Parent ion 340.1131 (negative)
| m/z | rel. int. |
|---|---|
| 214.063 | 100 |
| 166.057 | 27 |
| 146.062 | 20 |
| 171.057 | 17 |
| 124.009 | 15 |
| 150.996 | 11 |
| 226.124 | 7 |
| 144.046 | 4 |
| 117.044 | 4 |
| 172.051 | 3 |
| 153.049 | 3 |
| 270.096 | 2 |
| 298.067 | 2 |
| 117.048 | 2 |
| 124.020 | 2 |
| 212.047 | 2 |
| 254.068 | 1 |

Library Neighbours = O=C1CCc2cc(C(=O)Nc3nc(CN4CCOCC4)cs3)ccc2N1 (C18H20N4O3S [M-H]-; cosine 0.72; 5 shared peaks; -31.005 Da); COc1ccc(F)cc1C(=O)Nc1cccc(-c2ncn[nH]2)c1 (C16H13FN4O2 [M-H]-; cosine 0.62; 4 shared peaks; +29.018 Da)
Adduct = [M-H]-
Candidate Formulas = C12H18F3N3O5 (+1.5 ppm), C18H19N3O2S (+1.7 ppm), C10H15N9O5 (+2.2 ppm), C16H18F3N3S (+8.9 ppm); 63 CHNOPSFCl formulas within 10 ppm
Formula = C18H19N3O2S
Precursor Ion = C18H18N3O2S-
Groups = amide, lactam, benzene ring, thiazole
Smiles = CC1CCc2nc(NC(=O)c3ccc4c(c3)CCC(=O)N4)sc2C1
Instrument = Bruker timsTOF Pro 2
Collision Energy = 60 eV
Ccs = 191.9
